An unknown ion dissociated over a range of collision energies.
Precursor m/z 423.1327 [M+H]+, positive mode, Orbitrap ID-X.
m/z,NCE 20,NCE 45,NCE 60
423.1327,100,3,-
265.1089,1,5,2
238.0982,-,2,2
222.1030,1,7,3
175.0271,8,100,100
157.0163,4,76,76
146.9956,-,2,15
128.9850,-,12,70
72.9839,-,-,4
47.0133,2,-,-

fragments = 157.0163 C6H6ClN2O+, 128.9850 C4H2ClN2O+
formula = C21H19ClN6O2
smiles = CCn1cc(Cl)c(C(=O)N2CCc3c(nc4cc(-c5ccccc5)[nH]n4c3=O)C2)n1
